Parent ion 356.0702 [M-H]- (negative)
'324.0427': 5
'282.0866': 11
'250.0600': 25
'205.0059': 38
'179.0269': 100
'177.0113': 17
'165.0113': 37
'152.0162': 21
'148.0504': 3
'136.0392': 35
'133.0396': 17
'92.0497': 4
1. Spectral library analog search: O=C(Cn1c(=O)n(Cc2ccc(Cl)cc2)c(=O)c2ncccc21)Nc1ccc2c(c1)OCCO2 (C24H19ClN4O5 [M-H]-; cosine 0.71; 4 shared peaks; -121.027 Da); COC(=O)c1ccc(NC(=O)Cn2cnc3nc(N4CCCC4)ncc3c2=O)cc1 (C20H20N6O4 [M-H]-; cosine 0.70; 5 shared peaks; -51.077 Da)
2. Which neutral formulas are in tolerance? C20H11F4NO (-0.6 ppm), C14H13F2N3O6 (+0.7 ppm), C11H18Cl2FN5O3 (+1.1 ppm), C17H15N3O4S (-2.4 ppm), C9H13F6N3O5 (+4.3 ppm); 58 CHNOPSFCl formulas within 5 ppm
3. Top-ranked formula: C17H15N3O4S
4. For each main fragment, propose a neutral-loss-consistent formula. 205.0059 C9H5N2O2S-, 179.0269 C8H7N2OS-, 165.0113 C7H5N2OS-
5. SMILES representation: COC(=O)c1ccccc1NC(=O)CSc1[nH]c(=O)cc(C)c1C#N
6. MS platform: Orbitrap ID-X
7. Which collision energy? NCE 30%
